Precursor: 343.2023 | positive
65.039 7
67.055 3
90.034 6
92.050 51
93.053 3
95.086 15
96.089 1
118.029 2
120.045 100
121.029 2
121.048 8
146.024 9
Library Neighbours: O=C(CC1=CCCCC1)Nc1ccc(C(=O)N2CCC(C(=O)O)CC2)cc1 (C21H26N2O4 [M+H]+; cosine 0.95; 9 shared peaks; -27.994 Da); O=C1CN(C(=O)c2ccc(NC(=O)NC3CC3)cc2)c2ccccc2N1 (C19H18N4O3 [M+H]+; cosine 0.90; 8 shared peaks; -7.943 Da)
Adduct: [M+H]+
Candidate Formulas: C20H26N2O3 (+2.0 ppm), C18H23FN6 (-5.3 ppm), C20H26F4 (-6.0 ppm), C17H27F5O (-9.3 ppm); 40 CHNOPSFCl formulas within 10 ppm
Formula: C20H26N2O3
Precursor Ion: C20H27N2O3+
Smiles: O=C(CC1=CCCCC1)Nc1ccc(C(=O)NC2CCOCC2)cc1
Name: 4-[2-(cyclohex-1-en-1-yl)acetamido]-N-(oxan-4-yl)benzamide
Instrument: Bruker timsTOF Pro 2
Collision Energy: 60 eV
Ccs: 197.1
